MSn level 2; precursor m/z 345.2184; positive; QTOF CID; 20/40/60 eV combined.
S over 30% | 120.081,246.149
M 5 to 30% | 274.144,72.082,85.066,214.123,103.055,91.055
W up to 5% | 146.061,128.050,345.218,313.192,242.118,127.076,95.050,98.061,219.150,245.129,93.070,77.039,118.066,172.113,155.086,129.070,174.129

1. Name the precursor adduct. [M+H]+
2. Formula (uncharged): C20H28N2O3
3. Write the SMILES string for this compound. COC1(CC(=O)NC(Cc2ccccc2)C(=O)N2CCCC2)CCC1
